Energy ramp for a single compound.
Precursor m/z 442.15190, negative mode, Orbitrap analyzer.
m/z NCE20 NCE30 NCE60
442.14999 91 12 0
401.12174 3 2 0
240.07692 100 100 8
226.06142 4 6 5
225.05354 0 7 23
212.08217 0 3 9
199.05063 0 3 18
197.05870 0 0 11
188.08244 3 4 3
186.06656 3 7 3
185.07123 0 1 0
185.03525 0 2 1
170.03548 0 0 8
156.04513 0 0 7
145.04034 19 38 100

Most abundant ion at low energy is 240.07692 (C13H10N3O2-); at high energy it is 145.04034 (C8H5N2O-).
1. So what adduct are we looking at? [M-H]-
2. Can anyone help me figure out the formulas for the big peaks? 240.07692 C13H10N3O2-; 199.05063 C11H7N2O2-; 145.04034 C8H5N2O-
3. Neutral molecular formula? C24H21N5O4
4. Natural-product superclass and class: Alkaloids > Anthranilic acid alkaloids
5. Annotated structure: CC1C(=O)N2c3ccccc3C3(O)CC4C(=O)NC(C)(c5nc6ccccc6c(=O)n54)N1C23
6. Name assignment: BRD-K35234321-001-01-9
